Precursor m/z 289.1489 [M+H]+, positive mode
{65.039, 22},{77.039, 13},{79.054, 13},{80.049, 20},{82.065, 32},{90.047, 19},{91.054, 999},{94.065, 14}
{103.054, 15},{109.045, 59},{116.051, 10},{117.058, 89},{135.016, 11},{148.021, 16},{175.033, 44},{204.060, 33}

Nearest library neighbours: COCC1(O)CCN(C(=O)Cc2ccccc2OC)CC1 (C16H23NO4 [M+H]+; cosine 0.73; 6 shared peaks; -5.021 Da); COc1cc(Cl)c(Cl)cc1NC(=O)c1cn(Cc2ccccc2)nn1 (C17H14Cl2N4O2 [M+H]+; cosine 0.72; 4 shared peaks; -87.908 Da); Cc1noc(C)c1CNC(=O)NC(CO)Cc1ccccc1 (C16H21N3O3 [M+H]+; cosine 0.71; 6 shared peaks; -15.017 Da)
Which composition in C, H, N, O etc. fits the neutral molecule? C15H20N4S
Which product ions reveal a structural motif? 91.054 = benzyl/tropylium
Proposed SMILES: C1CN(c2nnc(Cc3ccccc3)s2)CC1(C)CN
Instrument: Bruker timsTOF Pro 2
CE: 60 eV
Collision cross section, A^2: 170.8
